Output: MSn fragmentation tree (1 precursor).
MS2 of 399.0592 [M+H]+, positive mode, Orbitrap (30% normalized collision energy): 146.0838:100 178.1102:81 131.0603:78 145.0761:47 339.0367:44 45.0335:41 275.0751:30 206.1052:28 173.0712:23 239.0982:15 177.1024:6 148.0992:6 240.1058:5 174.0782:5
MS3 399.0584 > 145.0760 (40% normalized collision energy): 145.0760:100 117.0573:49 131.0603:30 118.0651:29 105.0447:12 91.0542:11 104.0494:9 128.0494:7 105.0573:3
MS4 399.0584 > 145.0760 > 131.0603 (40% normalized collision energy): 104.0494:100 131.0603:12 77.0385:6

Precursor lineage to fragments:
C17H17ClFN2O4S+ -(C8H8ClFO4S)-> C9H9N2+ -(CH2)-> C8H7N2+
Formula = C17H16ClFN2O4S
Smiles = COCC(=O)N1CCc2c(NS(=O)(=O)c3cc(F)ccc3Cl)cccc21
